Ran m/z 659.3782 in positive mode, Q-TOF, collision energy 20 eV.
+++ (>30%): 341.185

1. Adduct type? [2M+Na]+
2. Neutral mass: 318.1943
3. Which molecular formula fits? C18H26N2O3
